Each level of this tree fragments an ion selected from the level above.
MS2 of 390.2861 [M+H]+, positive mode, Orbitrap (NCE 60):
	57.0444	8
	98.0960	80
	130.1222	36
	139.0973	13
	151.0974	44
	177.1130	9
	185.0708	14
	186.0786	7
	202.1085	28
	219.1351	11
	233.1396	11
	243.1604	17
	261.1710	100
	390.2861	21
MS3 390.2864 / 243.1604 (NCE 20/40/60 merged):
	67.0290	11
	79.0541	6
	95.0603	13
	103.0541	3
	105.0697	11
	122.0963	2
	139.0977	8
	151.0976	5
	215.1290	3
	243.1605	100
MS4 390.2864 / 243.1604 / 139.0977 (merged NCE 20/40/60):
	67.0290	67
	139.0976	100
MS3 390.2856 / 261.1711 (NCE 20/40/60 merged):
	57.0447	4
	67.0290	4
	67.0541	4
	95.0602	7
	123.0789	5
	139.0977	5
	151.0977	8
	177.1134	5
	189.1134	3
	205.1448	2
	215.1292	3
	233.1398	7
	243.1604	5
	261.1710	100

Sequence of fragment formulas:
C21H36N5O2+, minus C7H17NO2 gives C14H19N4+, minus C8H8 gives C6H11N4+
C21H36N5O2+, minus C7H15NO gives C14H21N4O+
Which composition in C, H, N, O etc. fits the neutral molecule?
C21H35N5O2
Structure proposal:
C(C)Nc1cc(N2CCC(CCC(=O)N3CCC(COC)CC3)CC2)ncn1
What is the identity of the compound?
3-{1-[6-(ETHYLAMINO)PYRIMIDIN-4-YL]PIPERIDIN-4-YL}-1-[4-(METHOXYMETHYL)PIPERIDIN-1-YL]PROPAN-1-ONE
